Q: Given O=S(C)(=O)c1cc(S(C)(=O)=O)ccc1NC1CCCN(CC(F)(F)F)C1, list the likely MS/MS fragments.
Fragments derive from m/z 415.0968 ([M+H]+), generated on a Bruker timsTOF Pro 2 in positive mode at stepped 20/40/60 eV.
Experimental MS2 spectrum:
+++, over 30%:
166.085 [C7H11F3N+]
++, 5 to 30%:
110.022 [C3H3F3N+]	138.053 [C5H7F3N+]	415.098 [C15H22F3N2O4S2+]
+, up to 5%:
112.037 [C3H5F3N+]
